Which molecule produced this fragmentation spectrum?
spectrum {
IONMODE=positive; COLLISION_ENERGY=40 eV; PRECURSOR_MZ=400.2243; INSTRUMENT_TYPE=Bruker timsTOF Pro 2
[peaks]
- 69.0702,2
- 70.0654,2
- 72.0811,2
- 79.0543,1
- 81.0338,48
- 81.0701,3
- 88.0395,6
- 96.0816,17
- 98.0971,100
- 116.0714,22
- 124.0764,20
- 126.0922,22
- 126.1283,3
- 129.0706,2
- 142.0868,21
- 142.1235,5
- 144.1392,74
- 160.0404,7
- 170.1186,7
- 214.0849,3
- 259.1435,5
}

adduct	[M+H]+
formula	C22H29N3O4
name	3-(ethoxymethyl)-N-[(3-{[(furan-2-yl)methyl]carbamoyl}phenyl)methyl]piperidine-1-carboxamide
smiles	CCOCC1CCCN(C(=O)NCc2cccc(C(=O)NCc3ccco3)c2)C1
